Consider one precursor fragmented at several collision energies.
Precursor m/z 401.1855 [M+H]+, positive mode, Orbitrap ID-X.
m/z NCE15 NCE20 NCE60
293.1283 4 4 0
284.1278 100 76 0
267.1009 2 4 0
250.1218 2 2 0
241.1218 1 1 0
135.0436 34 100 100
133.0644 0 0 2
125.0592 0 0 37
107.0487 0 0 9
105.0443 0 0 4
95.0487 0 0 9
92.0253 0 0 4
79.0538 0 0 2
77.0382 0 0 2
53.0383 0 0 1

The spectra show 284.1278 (C17H18NO3+) as the strongest signal at low energy, with 135.0436 (C8H7O2+) taking its place at high energy.
{"fragments": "284.1278 C17H18NO3+, 135.0436 C8H7O2+", "formula": "C25H24N2O3", "class": "Indoles and derivatives", "smiles": "COc1ccc(C(CNC(=O)c2cccc(OC)c2)c2c[nH]c3ccccc23)cc1"}
